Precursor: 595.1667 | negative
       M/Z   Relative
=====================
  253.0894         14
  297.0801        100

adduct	[2M-H]-
formula	C15H11FN4O2
fragments	253.0894 C14H10FN4-
smiles	Cn1nncc1C=Cc1cc(C(=O)O)c2ccc(F)cc2n1
instrument	Bruker timsTOF Pro 2
collision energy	20 eV
ccs	230.5
